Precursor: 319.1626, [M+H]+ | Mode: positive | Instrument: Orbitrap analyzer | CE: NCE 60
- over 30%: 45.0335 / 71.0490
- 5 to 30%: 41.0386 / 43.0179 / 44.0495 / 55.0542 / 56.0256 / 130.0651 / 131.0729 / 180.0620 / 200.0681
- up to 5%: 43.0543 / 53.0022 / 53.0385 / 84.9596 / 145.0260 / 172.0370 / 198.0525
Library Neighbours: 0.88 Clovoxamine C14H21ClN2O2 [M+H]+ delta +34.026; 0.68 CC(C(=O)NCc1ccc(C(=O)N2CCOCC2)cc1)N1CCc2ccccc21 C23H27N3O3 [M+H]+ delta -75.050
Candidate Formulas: C13H18N8O2 (+0.2 ppm), C15H21F3N2O2 (-0.6 ppm), C9H23FN4O7 (+0.8 ppm), C13H26N4OS2 (+1.6 ppm), C8H18F4N8O (+4.3 ppm); 16 CHNOPSFCl formulas within 5 ppm
Formula: C15H21F3N2O2
Class: Trifluoromethylbenzenes
Smiles: COCCCCC(=NOCCN)c1ccc(C(F)(F)F)cc1
Name: fluvoxamine
